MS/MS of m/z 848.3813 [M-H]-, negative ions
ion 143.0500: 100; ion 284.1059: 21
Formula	C46H55N7O7S
Fragments	143.0500 C10H7O-
Smiles	Cc1nn(C)c(COc2ccc(N3CCN(S(=O)(=O)N(C)C)CC3)cc2)c1-c1cccc2c(CCCOc3cccc4ccccc34)c(C(=O)O)n(CCN3CCOCC3)c12
Instrument	Orbitrap ID-X, MSn scans merged into one pseudo-MS2
Collision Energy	NCE 20/30/40/60 merged
